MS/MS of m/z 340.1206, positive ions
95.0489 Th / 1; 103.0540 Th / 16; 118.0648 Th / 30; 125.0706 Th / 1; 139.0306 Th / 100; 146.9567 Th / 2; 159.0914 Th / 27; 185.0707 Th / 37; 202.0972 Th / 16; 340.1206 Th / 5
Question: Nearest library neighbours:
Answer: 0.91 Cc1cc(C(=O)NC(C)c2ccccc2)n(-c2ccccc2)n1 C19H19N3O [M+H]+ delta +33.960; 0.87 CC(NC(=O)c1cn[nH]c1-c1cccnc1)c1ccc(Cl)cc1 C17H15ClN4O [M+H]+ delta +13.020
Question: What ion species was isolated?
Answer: [M+H]+
Question: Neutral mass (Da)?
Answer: 339.1138
Question: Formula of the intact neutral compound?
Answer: C19H18ClN3O
Question: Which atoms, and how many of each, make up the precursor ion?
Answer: C19H19ClN3O+
Question: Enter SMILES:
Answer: Cc1c(C(=O)NC(C)c2ccc(Cl)cc2)cnn1-c1ccccc1
Question: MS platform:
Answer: Orbitrap ID-X
Question: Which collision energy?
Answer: NCE 45%
